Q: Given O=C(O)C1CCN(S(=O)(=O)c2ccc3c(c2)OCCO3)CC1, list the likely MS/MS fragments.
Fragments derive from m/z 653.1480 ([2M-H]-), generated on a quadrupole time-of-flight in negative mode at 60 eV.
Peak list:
190.088	3
199.007	31	C8H7O4S-
214.018	15	C8H8NO4S-
282.080	100	C13H16NO4S-
326.071	35	C14H16NO6S-
